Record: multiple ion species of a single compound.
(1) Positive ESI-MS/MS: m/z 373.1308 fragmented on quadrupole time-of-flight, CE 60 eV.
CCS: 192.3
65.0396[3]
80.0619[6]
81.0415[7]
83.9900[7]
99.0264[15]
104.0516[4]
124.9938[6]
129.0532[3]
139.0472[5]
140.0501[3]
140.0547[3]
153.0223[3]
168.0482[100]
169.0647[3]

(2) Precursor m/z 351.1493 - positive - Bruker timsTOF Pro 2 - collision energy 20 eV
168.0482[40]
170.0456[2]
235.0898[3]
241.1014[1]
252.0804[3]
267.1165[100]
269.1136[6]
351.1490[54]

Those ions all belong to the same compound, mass 350.1416 from 373.1308 as [M+Na]+; 350.1420 from 351.1493 as [M+H]+.
{"formula": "C16H22N4O3S", "fragments": "from the [M+Na]+ precursor, 168.0482 C8H10NOS+; 83.9900 C3H2NS+; 65.0396 C5H5+", "smiles": "n1nc(C)oc1C1CC(OC)CN1C(=O)c1csc(CC(C)C)n1"}
